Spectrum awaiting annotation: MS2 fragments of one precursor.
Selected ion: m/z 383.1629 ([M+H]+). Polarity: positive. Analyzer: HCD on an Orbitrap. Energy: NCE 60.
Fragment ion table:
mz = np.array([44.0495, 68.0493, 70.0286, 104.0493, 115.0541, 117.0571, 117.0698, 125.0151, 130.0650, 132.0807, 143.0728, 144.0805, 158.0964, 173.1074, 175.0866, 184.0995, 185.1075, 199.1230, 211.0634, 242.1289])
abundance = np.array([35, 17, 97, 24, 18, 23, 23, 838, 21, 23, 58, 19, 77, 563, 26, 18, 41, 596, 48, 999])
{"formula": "C21H23ClN4O", "smiles": "Cc1nn(CCNC(=O)NCc2ccc(Cl)cc2)c(C)c1-c1ccccc1"}
